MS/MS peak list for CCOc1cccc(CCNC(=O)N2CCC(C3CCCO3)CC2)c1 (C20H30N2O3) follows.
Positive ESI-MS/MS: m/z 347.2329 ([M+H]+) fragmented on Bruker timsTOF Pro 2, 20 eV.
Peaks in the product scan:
>30%: 138.1285 156.1391 182.1185 347.2335
CCS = 185.3
